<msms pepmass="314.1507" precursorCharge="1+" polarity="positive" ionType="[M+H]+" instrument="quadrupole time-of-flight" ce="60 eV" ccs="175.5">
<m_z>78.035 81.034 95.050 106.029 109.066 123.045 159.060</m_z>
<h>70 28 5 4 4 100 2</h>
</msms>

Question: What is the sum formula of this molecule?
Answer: C17H19N3O3
Question: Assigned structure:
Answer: Cc1cc(C(=O)NC2CCN(C(=O)c3ccccn3)C2)c(C)o1
Question: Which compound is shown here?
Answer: 2,5-dimethyl-N-[1-(pyridine-2-carbonyl)pyrrolidin-3-yl]furan-3-carboxamide
